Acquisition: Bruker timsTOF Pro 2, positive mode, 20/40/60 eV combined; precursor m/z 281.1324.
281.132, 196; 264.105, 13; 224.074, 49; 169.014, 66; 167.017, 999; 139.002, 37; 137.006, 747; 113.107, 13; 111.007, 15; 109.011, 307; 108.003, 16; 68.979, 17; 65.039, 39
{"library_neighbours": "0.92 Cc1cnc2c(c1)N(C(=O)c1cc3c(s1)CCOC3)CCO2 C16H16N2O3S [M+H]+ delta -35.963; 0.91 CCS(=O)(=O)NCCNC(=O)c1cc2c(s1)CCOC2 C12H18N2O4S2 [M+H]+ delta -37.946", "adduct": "[M+H]+", "formula": "C14H20N2O2S", "fragments": "167.017 C8H7O2S+, 137.006 C7H5OS+, 109.011 C6H5S+", "rdbe": "6", "smiles": "CC1CN(C(=O)c2cc3c(s2)CCOC3)CC(C)N1"}
